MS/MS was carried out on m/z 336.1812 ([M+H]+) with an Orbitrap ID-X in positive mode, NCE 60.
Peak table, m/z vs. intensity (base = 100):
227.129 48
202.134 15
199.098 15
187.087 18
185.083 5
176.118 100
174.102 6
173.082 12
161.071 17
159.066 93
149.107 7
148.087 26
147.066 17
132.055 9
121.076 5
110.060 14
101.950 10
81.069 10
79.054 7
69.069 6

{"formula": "C19H21N5O", "groups": "aniline nitrogen; benzene ring; piperazine; pyrimidine", "smiles": "c1ccc2oc(N3CCN(c4ncnc5c4CCCC5)CC3)nc2c1"}
